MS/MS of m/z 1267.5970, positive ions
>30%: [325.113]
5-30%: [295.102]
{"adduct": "[M+H]+", "formula": "C59H94O29", "fragments": "325.113 C12H21O10+, 295.102 C11H19O9+", "groups": "carboxylic acid; ester; alcohol; glycoside", "smiles": "C12CC=C3C4CC(C)(C)CCC4(C(=O)OC4OC(COC5OC(CO)C(O)C(O)C5OC5OC(CO)C(O)C(O)C5O)C(O)C(OC5OC(CO)C(O)C(O)C5O)C4O)CCC3(C)C1(C)CCC1C2(C)CCC(OC2OCC(O)C(O)C2O)C1(C)C(=O)O", "reported_from": "Dianthus versicolor, Dianthus japonicus, among others", "instrument": "Orbitrap ID-X", "collision_energy": "NCE 15"}
